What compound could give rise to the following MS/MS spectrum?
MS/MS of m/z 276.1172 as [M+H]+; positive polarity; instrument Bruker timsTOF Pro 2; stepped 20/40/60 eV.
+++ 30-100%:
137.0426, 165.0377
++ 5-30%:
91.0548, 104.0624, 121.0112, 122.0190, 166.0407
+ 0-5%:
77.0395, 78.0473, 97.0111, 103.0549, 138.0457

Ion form [M+H]+; neutral M computed as 276.1172 - 1.0073 = 275.1099.
Of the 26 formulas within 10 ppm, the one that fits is C14H17N3OS (+2.5 ppm, RDBE 8).
Diagnostic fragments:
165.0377 C9H9OS+, loss of C5H9N3
137.0426 C8H9S+, loss of C6H9N3O
122.0190 C7H6S+, loss of C7H12N3O
121.0112 C7H5S+, loss of C7H13N3O
91.0548 C7H7+, loss of C7H11N3OS
Which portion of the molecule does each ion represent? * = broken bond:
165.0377 *C(=O)c1cc(SC)ccc1C
137.0426 *c1cc(SC)ccc1C
91.0548 *c1ccc(C)c(*)c1
Best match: N-(3,4-dimethyl-1H-pyrazol-5-yl)-2-methyl-5-(methylsulfanyl)benzamide (C14H17N3OS), SMILES [nH]1nc(C)c(C)c1NC(=O)c1cc(SC)ccc1C
